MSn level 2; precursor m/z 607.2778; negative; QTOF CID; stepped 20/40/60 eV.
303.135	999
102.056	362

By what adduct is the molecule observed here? [2M-H]-
So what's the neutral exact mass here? 304.1423
Assigned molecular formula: C16H20N2O4
Structure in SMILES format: CCC(NC(=O)Cc1ccc(N2CCCC2=O)cc1)C(=O)O
